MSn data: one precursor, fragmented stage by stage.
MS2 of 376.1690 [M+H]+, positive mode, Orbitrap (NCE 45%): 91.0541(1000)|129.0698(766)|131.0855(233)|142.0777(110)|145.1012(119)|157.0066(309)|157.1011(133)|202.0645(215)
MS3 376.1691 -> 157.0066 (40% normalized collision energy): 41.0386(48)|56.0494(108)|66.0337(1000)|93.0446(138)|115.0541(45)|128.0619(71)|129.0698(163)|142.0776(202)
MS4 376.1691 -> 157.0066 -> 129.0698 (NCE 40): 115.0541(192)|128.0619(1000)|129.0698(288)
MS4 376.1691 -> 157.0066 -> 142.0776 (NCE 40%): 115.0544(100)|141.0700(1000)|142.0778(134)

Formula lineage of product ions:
C19H26N3O3S+ -(C14H21NO)-> C5H5N2O2S+
FORMULA: C19H25N3O3S
SMILES: CN(C)S(=O)(=O)c1ccc(NCC2(c3ccccc3)CCOCC2)nc1
